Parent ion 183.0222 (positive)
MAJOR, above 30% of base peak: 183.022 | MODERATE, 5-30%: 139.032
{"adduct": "[M+H]+", "candidate_formulas": "C7H6N2O2S (-0.4 ppm), C6H8ClFO3 (+1.8 ppm), C5H8FO4P (+2.7 ppm), C7H3F5 (-3.1 ppm)", "formula": "C7H6N2O2S", "fragments": "139.032 C6H7N2S+", "class": "Organoheterocyclic compounds > Imidazothiazoles", "smiles": "Cc1nc2sccn2c1C(=O)O", "instrument": "Orbitrap ID-X", "collision_energy": "20% (normalized)"}
